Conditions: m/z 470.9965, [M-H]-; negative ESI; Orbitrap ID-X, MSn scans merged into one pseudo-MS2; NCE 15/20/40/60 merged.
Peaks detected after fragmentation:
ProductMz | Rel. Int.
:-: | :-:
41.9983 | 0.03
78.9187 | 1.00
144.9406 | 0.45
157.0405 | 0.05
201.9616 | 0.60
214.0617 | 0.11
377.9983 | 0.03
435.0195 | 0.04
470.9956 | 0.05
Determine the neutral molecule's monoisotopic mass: 472.0050. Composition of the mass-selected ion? C19H13BrClN6O2-. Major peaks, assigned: 435.0195 C19H12BrN6O2-; 214.0617 C11H8N3O2-; 157.0405 C9H5N2O-; 144.9406 C3H2BrN2-; 78.9187 Br-. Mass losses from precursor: ClH (hydrogen chloride) to 435.0195. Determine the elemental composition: C19H14BrClN6O2. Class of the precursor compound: Benzenoids > Benzene and substituted derivatives > Anilides. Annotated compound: Cyantraniliprole. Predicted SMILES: CNC(=O)c1cc(C#N)cc(C)c1NC(=O)c1cc(Br)nn1-c1ncccc1Cl.
